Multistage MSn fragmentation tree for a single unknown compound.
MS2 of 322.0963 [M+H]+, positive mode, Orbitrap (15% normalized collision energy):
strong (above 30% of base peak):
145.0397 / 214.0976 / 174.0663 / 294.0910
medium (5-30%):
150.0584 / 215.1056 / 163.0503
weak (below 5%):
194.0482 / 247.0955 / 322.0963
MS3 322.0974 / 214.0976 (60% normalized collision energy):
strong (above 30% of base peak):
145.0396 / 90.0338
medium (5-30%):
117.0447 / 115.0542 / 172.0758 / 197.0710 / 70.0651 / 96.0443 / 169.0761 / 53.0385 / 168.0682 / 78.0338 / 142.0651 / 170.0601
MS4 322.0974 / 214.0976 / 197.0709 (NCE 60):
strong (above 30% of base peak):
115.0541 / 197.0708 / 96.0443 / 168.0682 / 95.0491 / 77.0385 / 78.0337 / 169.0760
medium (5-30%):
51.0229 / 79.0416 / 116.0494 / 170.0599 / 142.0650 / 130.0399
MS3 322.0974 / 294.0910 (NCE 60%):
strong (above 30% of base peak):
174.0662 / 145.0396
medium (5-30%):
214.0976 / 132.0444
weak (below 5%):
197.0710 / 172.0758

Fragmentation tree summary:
C13H16N5O3S+, minus N2 gives C13H16N3O3S+
Formula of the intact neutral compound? C13H15N5O3S. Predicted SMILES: CS(=O)(=O)C1CCN(C(=O)c2ccccc2-n2cnnn2)C1.
